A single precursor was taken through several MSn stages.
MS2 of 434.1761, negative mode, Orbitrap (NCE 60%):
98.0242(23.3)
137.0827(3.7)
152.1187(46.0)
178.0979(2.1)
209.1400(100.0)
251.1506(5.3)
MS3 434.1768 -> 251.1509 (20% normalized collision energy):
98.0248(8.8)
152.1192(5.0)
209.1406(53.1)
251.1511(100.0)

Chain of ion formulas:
C21H26ClFN5O2- -(C9H7ClFN)-> C12H19N4O2-
ADDUCT: [M+Cl]-
FORMULA: C21H26FN5O2
SMILES: CC(=O)NC(Cc1c[nH]c2cc(F)ccc12)C(=O)Nc1cc(CC(C)(C)C)[nH]n1
